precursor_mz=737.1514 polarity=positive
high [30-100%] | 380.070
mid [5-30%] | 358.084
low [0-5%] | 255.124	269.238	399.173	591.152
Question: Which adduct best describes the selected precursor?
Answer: [2M+Na]+
Question: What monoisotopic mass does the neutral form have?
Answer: 357.0795
Question: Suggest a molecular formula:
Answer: C14H16FN3O5S
Question: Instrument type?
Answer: Bruker timsTOF Pro 2
Question: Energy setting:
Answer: 20/40/60 eV combined
Question: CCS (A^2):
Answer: 255.2
